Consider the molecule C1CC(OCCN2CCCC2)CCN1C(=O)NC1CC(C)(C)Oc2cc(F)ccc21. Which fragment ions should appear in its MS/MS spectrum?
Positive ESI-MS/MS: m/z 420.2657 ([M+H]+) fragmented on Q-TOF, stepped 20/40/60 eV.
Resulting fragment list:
strong (>30%): 420.266 [C23H35FN3O3+] 179.088 [C11H12FO+]
medium (5-30%): 242.187 [C12H24N3O2+] 199.181 [C11H23N2O+] 151.056 [C9H8FO+] 125.041 [C7H6FO+] 98.097 [C6H12N+]
weak (<5%): 225.161 164.064 151.093 [C10H12F+] 137.041 [C8H6FO+] 116.108 [C6H14NO+] 109.046 [C7H6F+] 84.081 [C5H10N+]
Collision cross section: 194.7
